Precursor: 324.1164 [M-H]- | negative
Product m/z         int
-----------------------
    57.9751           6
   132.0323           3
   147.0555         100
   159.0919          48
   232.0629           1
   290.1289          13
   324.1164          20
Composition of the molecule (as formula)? C18H19N3OS. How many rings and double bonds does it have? 11. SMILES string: COc1ccc(NC(=S)NCCc2c[nH]c3ccccc23)cc1. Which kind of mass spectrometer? Orbitrap ID-X. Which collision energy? 15% (normalized).
